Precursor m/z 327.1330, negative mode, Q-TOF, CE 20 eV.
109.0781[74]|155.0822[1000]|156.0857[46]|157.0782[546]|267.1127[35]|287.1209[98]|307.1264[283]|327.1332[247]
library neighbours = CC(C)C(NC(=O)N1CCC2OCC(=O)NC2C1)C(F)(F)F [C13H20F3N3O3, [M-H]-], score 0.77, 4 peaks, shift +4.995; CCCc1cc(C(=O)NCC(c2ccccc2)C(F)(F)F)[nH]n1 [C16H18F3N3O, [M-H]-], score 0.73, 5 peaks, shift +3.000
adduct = [M-H]-
formula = C16H19F3N2O2
fragments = 307.1264 C16H17F2N2O2-, 287.1209 C16H16FN2O2-, 267.1127 C14H14F3N2-, 155.0822 C7H11N2O2-
smiles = CCC(C)C1NC(=O)N(CC(c2ccccc2)C(F)(F)F)C1=O
